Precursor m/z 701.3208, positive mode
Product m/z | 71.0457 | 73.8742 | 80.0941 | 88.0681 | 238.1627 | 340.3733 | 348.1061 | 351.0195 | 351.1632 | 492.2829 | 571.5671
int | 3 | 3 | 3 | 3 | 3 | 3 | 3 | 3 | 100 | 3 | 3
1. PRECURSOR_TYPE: [2M+H]+
2. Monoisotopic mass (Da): 350.1554
3. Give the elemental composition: C17H20F2N4O2
4. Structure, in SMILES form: O=C(c1ccc2nnc(C(F)F)n2c1)N1CCOCC2(CCCC2)C1
5. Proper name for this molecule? 10-[3-(difluoromethyl)-[1,2,4]triazolo[4,3-a]pyridine-6-carbonyl]-7-oxa-10-azaspiro[4.6]undecane
6. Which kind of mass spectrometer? Bruker timsTOF Pro 2
7. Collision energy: 40 eV
8. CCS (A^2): 268.2
